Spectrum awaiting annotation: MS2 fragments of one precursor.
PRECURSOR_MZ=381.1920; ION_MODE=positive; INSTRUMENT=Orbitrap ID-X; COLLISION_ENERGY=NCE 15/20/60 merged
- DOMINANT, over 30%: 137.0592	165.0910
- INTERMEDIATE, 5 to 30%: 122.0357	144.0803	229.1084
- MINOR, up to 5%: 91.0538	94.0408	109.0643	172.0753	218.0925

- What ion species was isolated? [M+H]+
- State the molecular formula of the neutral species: C21H24N4O3
- Which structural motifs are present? amide, methoxy, benzene ring
- SMILES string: CCOc1cc(CNC(=O)c2cn(-c3ccc(C)c(C)c3)nn2)ccc1OC
